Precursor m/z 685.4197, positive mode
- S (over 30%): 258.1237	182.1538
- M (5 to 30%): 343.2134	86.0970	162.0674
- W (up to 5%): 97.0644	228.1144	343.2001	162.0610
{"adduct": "[2M+H]+", "neutral_mass": "342.2056", "formula": "C19H26N4O2", "fragments": "343.2134 C19H27N4O2+; 258.1237 C14H16N3O2+; 182.1538 C11H20NO+", "rdbe": "9", "smiles": "O=c1[nH]c(NCC2(N3CCCCC3)CCOCC2)nc2ccccc12", "instrument": "Bruker timsTOF Pro 2", "collision_energy": "60 eV", "ccs": "269.4"}
